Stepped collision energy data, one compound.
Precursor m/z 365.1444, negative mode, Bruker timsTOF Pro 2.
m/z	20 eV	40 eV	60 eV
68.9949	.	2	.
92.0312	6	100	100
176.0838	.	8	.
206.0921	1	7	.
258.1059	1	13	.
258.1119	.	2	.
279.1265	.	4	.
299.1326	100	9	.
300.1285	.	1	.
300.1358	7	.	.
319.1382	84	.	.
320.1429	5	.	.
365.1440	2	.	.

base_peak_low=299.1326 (C13H17F2N4O2-); base_peak_high=92.0312 (C3H4F2N-)
1. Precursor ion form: [M+HCOO]-
2. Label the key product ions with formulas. 319.1382 C13H18F3N4O2-; 299.1326 C13H17F2N4O2-; 258.1059 C11H14F2N3O2-; 92.0312 C3H4F2N-
3. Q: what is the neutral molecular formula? C13H19F3N4O2
4. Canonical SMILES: Cc1c(C2OCCC2NC(=O)NC(C)C(F)(F)F)cnn1C
